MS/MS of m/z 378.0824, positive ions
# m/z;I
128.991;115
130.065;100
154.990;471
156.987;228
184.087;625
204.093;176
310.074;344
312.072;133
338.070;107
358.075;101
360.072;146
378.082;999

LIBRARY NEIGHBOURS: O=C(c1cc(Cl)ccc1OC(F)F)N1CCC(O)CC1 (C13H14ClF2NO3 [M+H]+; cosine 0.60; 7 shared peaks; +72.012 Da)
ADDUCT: [M+H]+
FORMULA: C18H14ClF2N3O2
FRAGMENTS: 360.072 C18H13ClF2N3O+, 358.075 C18H14ClFN3O2+, 338.070 C18H13ClN3O2+, 310.074 C17H13ClN3O+, 184.087 C11H10N3+, 154.990 C7H4ClO2+
SMILES: c1(-n2cc(C)c(NC(=O)c3cc(Cl)ccc3OC(F)F)n2)ccccc1
INSTRUMENT: Bruker timsTOF Pro 2
COLLISION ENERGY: 20/40/60 eV combined
CCS: 184.1
